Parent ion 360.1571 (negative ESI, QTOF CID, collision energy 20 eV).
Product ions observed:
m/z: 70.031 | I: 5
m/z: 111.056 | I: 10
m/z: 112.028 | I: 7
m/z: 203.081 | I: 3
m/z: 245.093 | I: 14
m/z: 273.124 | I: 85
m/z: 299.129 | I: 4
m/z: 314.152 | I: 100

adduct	[M+HCOO]-
neutral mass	315.1583
precursor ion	C18H22N3O5-
fragments	314.152 C17H20N3O3-; 273.124 C15H17N2O3-; 111.056 C5H7N2O-
neutral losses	CH2O2 (formic acid from the adduct) to 314.152
formula	C17H21N3O3
rdbe	9
groups	methoxy; urea; benzene ring
smiles	COc1cccc(C2(NC(=O)Nc3c(C)noc3C)CCC2)c1
